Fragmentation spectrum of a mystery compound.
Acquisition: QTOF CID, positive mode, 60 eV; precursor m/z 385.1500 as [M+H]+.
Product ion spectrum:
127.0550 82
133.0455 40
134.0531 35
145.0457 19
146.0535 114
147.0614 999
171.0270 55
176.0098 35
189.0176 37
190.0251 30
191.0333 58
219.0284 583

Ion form [M+H]+; neutral M computed as 385.1500 - 1.0073 = 384.1427.
Candidates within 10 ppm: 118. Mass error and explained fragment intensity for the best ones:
C14H21ClN8O3 +0.5 ppm, 100%
C13H21N8O4P +1.0 ppm, 100%
C17H22F2N4O2S -1.1 ppm, 100%
C20H21FN4OS +1.9 ppm, 100%
C18H26FN2O2PS -2.4 ppm, 100%
Coverage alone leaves C20H21FN4OS and C14H21ClN8O3 tied. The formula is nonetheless C20H21FN4OS (+1.9 ppm, RDBE 12).
Which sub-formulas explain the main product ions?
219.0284 C12H8FOS+, loss of C8H14N4
191.0333 C11H8FS+, loss of C9H14N4O
190.0251 C11H7FS+, loss of C9H15N4O
189.0176 C11H6FS+, loss of C9H16N4O
176.0098 C10H5FS+, loss of C10H17N4O
Interpreted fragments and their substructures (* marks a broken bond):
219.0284 *C(=O)c1cc(-c2ccc(F)cc2)c(C)s1
191.0333 *c1cc(-c2ccc(F)cc2)c(C)s1
190.0251 *c1cc(-c2ccc(F)cc2)c(C)s1
189.0176 *c1cc(-c2ccc(F)cc2)c(C)s1
Verdict: Cc1sc(C(=O)N2CCN(c3cnn(C)c3)CC2)cc1-c1ccc(F)cc1 (formula C20H21FN4OS).
